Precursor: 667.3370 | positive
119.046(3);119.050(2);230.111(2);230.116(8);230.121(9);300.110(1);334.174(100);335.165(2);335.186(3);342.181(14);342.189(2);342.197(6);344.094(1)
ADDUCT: [2M+H]+
FORMULA: C18H21F2N3O
INSTRUMENT: Bruker timsTOF Pro 2
COLLISION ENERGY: 40 eV
CCS: 262.9
